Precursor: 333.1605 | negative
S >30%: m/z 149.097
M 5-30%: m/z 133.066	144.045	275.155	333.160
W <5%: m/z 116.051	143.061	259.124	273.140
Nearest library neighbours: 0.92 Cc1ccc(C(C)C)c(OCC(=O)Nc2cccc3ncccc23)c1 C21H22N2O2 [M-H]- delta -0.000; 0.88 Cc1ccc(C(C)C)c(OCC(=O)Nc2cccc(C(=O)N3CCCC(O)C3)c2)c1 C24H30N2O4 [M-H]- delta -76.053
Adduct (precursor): [M-H]-
Which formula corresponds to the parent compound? C21H22N2O2
Calculate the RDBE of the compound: 12
In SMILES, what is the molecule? CC(C)(C)c1ccc(OCC(=O)Nc2cccc3ncccc23)cc1
Identify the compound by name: 2-(4-tert-butylphenoxy)-N-(5-quinolinyl)acetamide
Instrument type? Orbitrap ID-X, MSn scans merged into one pseudo-MS2
Which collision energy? NCE 20/40/45/60 merged
